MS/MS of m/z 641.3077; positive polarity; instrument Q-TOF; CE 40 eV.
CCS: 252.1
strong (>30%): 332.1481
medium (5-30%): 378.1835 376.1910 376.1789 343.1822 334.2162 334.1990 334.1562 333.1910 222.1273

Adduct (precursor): [2M+Na]+
Formula: C17H19N5O
Key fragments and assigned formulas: 332.1481 C17H19N5NaO+
Index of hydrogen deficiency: 11
What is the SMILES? Cc1cc(C)n(-c2ccc(C(C)NC(=O)c3cnc[nH]3)cc2)n1
